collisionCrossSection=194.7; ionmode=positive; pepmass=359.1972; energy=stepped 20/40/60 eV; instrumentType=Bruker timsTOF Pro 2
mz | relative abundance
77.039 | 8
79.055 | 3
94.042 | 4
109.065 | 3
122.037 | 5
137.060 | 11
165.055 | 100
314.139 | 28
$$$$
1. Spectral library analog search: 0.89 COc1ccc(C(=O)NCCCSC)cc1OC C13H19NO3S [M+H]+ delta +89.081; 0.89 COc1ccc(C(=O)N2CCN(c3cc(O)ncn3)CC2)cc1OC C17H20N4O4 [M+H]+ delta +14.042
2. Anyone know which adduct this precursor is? [M+H]+
3. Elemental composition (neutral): C20H26N2O4
4. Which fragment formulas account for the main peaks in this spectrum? 314.139 C18H20NO4+, 165.055 C9H9O3+, 137.060 C8H9O2+, 122.037 C7H6O2+, 77.039 C6H5+
5. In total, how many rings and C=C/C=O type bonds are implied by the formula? 9
6. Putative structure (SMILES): COc1ccc(C(CNC(=O)c2ccc(OC)c(OC)c2)N(C)C)cc1
